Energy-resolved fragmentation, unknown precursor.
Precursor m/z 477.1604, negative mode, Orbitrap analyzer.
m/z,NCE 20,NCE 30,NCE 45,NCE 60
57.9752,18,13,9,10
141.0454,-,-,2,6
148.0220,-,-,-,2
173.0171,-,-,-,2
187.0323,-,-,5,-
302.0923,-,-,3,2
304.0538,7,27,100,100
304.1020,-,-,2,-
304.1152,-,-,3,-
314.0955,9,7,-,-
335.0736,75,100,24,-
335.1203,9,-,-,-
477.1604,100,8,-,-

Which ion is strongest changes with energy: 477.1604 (C25H25N4O4S-) at the low end, 304.0538 (C17H10N3OS-) at the high end.
Which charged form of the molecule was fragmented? [M-H]-
Fragment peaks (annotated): 304.0538 C17H10N3OS-, 57.9752 CNS-
Give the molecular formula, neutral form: C25H26N4O4S
Tentative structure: COc1ccc(C)cc1-n1c(SCC(=O)NCC2CCCO2)nc2c([nH]c3ccccc32)c1=O
